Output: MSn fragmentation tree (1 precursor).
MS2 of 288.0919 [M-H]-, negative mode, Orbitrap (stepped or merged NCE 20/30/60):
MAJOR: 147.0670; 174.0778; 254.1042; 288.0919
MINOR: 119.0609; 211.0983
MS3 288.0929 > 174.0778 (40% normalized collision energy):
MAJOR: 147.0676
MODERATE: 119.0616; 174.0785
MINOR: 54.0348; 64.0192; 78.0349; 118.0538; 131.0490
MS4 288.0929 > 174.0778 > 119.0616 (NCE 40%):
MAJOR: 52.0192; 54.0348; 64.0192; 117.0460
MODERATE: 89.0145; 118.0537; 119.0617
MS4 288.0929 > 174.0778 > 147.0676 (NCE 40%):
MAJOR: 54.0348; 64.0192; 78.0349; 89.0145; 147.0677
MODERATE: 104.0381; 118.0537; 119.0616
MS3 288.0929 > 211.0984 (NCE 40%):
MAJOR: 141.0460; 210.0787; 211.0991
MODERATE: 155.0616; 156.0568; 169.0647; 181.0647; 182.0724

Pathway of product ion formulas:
C13H14N5OS- -(C5H6OS)-> C8H8N5- -(CHN3)-> C7H7N2-
C13H14N5OS- -(C5H6OS)-> C8H8N5- -(CHN)-> C7H7N4-
1. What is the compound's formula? C13H15N5OS
2. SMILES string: C(C(=O)Nc1cc(-c2n[nH]c(C)n2)ccn1)C1CSC1
